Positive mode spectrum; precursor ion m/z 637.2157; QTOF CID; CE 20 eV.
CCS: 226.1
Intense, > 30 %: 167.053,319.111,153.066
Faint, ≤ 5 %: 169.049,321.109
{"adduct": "[2M+H]+", "neutral_mass": "318.1038", "fragments": "167.053 C9H11OS+, 153.066 C7H9N2O2+", "formula": "C16H18N2O3S", "groups": "amide; benzene ring; pyridine", "smiles": "O=S(C)c1ccc(C(C)N(C)C(=O)c2ncccc2O)cc1"}
